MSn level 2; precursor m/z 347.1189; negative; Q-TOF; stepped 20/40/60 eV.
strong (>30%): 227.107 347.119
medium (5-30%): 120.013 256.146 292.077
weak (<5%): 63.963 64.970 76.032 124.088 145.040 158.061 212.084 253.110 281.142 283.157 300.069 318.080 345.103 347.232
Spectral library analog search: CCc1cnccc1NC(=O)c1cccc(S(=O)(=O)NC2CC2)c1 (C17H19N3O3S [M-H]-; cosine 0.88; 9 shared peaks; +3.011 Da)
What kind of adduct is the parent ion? [M-H]-
Q: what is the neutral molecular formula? C16H20N4O3S
Deduced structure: Cc1nn(C)c(NC(=O)c2cccc(S(=O)(=O)NC3CC3)c2)c1C
Proper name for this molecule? 3-(cyclopropylsulfamoyl)-N-(1,3,4-trimethyl-1H-pyrazol-5-yl)benzamide
